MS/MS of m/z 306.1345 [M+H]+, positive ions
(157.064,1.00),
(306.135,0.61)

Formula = C17H15N5O
Name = N-{[4-(furan-3-yl)phenyl]methyl}-5-methyl-[1,2,4]triazolo[1,5-a]pyrimidin-7-amine
Smiles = Cc1cc(NCc2ccc(-c3ccoc3)cc2)n2ncnc2n1
Instrument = Orbitrap ID-X
Collision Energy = NCE 20%
